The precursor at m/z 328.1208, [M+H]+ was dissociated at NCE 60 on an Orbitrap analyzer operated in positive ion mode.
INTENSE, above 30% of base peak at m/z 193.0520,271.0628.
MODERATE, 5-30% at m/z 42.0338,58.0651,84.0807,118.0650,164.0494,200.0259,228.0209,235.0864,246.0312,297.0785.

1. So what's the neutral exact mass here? 327.1138
2. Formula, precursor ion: C18H19ClN3O+
3. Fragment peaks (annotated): 271.0628 C15H12ClN2O+; 228.0209 C13H7ClNO+; 193.0520 C10H10ClN2+
4. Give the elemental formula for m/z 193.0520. C10H10ClN2+
5. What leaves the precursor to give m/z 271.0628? C3H7N
6. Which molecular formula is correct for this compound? C18H18ClN3O
7. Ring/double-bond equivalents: 11
8. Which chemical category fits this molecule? Organoheterocyclic compounds > Benzoxazepines > Dibenzoxazepines
9. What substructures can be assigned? tertiary amine; benzene ring; piperazine; aryl chloride
10. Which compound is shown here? loxapine
11. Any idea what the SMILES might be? CN1CCN(C2=Nc3ccccc3Oc3ccc(Cl)cc32)CC1
